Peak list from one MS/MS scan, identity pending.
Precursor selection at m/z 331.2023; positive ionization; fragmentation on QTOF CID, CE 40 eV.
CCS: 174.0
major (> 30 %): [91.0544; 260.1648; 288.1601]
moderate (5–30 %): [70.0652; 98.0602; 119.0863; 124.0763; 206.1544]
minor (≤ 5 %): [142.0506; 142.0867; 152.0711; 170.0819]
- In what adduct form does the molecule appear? [M+H]+
- Which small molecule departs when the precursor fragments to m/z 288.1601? C2H5N
- Which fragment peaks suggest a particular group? 91.0544 = benzyl/tropylium, 70.0652 = pyrrolinium (proline/pyrrolidine immonium)
- Suggest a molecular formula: C19H26N2O3
- Report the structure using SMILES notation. CN1CC(C(=O)N2CCC(OCCCc3ccccc3)C2)CC1=O
